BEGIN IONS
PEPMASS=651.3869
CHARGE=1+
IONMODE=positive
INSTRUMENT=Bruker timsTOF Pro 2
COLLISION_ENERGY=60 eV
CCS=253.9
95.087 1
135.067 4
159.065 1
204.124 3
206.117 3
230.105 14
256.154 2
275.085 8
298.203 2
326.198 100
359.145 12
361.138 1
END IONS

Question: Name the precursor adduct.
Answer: [2M+H]+
Question: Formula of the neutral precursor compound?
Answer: C18H23N5O
Question: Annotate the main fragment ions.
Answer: 326.198 C18H24N5O+, 230.105 C11H12N5O+, 135.067 C6H7N4+
Question: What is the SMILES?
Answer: O=C(C(C1CC1)C1CC1)N1CCC(Nc2ccc3nccn3n2)C1
